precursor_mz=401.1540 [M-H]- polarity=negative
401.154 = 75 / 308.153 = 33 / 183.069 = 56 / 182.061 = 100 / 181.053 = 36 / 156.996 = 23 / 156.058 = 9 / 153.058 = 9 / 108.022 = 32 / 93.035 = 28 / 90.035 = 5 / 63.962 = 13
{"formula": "C21H26N2O4S", "precursor_ion": "C21H25N2O4S-", "fragments": "156.996 C6H5O3S-; 93.035 C6H5O-; 63.962 O2S-", "rdbe": "10", "groups": "amide, aniline nitrogen, sulfonamide, benzene ring", "smiles": "C1CCCC(NC(=O)c2ccccc2NS(=O)(=O)c2ccc(OCC)cc2)C1", "instrument": "Orbitrap ID-X, MSn scans merged into one pseudo-MS2", "collision_energy": "merged NCE 20/40/60"}
